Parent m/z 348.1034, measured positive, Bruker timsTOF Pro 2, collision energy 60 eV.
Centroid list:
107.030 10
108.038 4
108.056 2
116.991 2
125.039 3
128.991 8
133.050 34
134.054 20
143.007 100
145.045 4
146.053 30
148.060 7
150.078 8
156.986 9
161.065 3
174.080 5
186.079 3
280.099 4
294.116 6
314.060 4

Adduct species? [M+H]+
So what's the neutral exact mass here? 347.0949
For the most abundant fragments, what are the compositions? 294.116 C16H13FN5+, 156.986 C7H3ClFO+, 150.078 C6H8N5+, 146.053 C10H7F+, 143.007 C7H5ClF+, 134.054 C9H7F+, 128.991 C6H3ClF+, 107.030 C7H4F+
Identify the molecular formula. C16H15ClFN5O
What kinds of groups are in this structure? aniline nitrogen; benzene ring; pyrazole; pyrimidine; aryl fluoride; aryl chloride
Molecular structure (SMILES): Cn1ncc2c(NC3CCOC3c3ccc(Cl)c(F)c3)ncnc21
